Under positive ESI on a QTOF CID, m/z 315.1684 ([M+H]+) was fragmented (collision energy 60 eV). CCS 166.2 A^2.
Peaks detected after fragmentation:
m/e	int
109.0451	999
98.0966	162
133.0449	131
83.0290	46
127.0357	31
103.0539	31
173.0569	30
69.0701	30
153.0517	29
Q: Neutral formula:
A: C16H21F3N2O
Q: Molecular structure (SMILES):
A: CC1CC(N)CCN1C(=O)CC(c1ccccc1)C(F)(F)F
Q: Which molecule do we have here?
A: 1-(4-amino-2-methylpiperidin-1-yl)-4,4,4-trifluoro-3-phenylbutan-1-one
